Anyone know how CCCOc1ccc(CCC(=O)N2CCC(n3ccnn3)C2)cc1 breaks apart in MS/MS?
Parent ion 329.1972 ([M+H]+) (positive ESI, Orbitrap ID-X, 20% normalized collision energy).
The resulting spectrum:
70.0649 67 C4H8N+
94.0649 3 C6H8N+
107.0490 4 C7H7O+
111.0914 9
139.0975 100 C6H11N4+
149.0958 18 C10H13O+
260.1647 3 C16H22NO2+
329.1970 81 C18H25N4O2+
